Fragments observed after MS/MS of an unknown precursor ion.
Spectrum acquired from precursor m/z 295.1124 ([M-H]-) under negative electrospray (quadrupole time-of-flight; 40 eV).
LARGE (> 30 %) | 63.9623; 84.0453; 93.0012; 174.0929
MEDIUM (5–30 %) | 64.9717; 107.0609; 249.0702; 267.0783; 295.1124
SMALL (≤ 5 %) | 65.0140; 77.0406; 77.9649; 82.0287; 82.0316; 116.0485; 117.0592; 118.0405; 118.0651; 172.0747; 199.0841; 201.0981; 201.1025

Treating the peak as [M-H]- leaves a neutral of 295.1124 + 1.0073 = 296.1197 Da.
With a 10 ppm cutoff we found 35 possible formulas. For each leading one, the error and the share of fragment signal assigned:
C14H20N2O3S +0.7 ppm, 97%
C8H21N6O2PS +4.2 ppm, 97%
C14H17FN2O4 +8.2 ppm, 80%
Result: C14H20N2O3S (+0.7 ppm, RDBE 6). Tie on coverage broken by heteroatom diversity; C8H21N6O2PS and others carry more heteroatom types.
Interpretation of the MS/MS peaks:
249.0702 C12H13N2O2S-, loss of C2H6O
174.0929 C11H12NO-, loss of C3H7NO2S
118.0651 C8H8N-, loss of C6H11NO3S
93.0012 C2H5O2S-, loss of C12H14N2O
84.0453 C4H6NO-, loss of C10H13NO2S
64.9717 HO2S-, loss of C14H18N2O
63.9623 O2S-, loss of C14H19N2O
Suggested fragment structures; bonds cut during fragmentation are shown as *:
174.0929 *c1ccc(CN2CCCC2=O)cc1
118.0651 *Cc1ccc(CN*)cc1
93.0012 *S(=O)(=O)CC
84.0453 *N1CCCC1=O
Result: N-({4-[(2-oxopyrrolidin-1-yl)methyl]phenyl}methyl)ethane-1-sulfonamide | C14H20N2O3S | CCS(=O)(=O)NCc1ccc(CN2CCCC2=O)cc1
